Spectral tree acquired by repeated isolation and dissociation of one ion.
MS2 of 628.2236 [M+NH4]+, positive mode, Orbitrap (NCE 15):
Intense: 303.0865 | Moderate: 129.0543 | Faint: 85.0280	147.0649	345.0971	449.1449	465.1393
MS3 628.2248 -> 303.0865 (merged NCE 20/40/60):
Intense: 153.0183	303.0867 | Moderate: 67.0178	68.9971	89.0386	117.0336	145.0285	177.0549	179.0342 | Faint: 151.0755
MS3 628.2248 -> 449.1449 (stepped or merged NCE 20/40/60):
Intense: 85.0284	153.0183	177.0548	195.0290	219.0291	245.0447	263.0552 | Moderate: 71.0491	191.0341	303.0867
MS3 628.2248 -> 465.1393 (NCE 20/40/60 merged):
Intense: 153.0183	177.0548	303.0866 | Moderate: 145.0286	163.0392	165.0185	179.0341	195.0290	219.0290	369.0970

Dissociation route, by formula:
C28H38NO15+ -(C12H23NO9)-> C16H15O6+
C28H38NO15+ -(C6H13NO5)-> C22H25O10+
C28H38NO15+ -(C6H13NO4)-> C22H25O11+
Neutral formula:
C28H34O15
Predicted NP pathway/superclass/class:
Shikimates and Phenylpropanoids > Flavonoids > Flavanones
Any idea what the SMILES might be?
COc1ccc(C2CC(=O)c3c(O)cc(OC4OC(CO)C(O)C(O)C4OC4OC(C)C(O)C(O)C4O)cc3O2)cc1O
Chemical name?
Neohesperidin
Which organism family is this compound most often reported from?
Rutaceae
